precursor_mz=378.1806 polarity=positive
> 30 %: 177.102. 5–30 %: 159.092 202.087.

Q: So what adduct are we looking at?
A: [M+H]+
Q: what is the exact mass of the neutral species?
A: 377.1739
Q: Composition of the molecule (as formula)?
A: C22H23N3O3
Q: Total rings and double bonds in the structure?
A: 13
Q: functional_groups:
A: amide, lactam, benzene ring
Q: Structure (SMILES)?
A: O=C1Cc2cc(CCCC(=O)Nc3ccccc3N3CCCC3=O)ccc2N1
Q: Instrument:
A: Orbitrap ID-X
Q: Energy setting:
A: 15% (normalized)
